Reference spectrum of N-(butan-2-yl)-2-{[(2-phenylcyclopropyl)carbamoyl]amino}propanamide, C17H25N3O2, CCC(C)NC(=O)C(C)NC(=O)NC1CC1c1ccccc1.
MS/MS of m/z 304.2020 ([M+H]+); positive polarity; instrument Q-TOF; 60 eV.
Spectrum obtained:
70.029 : 13 <C3H4NO+>
74.096 : 4 <C4H12N+>
88.040 : 2
91.055 : 100 <C7H7+>
105.070 : 3 <C8H9+>
108.080 : 6 <C7H10N+>
112.112 : 3 <C7H14N+>
115.054 : 71 <C9H7+>
117.071 : 71 <C9H9+>
118.063 : 3
134.098 : 5 <C9H12N+>
159.041 : 3
